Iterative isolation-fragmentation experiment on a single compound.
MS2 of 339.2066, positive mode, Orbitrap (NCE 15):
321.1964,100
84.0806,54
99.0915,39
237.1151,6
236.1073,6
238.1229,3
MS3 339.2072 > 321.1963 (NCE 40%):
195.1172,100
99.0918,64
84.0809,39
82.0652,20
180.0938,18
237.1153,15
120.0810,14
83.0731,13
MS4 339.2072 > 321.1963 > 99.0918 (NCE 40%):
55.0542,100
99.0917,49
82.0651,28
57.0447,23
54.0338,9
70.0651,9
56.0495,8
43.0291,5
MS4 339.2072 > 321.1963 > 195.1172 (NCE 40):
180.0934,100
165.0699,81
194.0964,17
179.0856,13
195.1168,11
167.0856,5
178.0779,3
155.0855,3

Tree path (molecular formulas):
C21H27N2O2+ -(H2O)-> C21H25N2O+ -(C16H14O)-> C5H11N2+
C21H27N2O2+ -(H2O)-> C21H25N2O+ -(C6H10N2O)-> C15H15+
Which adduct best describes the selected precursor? [M+H]+. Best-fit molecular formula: C21H26N2O2. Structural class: Benzene and substituted derivatives / Diphenylmethanes. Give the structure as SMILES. Cc1cccc(C(O)(C(=O)NN2CCCCC2)c2cccc(C)c2)c1.
